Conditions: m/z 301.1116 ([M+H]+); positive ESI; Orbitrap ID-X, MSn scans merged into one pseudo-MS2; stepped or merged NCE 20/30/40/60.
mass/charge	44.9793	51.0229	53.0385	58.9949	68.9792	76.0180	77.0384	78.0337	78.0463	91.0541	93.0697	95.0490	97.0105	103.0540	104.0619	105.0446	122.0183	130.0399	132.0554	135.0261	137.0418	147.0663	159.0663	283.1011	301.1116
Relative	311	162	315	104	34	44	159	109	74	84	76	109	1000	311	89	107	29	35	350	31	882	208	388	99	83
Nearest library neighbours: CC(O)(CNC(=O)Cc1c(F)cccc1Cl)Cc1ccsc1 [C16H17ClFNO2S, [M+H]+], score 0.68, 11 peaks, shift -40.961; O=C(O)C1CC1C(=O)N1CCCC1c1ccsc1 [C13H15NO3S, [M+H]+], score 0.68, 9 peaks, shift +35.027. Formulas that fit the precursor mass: C15H16N4OS (-0.5 ppm), C15H22ClO2P (-0.9 ppm), C16H22Cl2O (-1.5 ppm), C10H19F2N2O4P (-2.4 ppm), C12H23ClFO3P (-4.7 ppm); 20 CHNOPSFCl formulas within 5 ppm. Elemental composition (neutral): C15H16N4OS. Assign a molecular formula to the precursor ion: C15H17N4OS+. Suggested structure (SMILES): n1cnc2cnccc2c1NCC(C)(O)Cc1ccsc1.
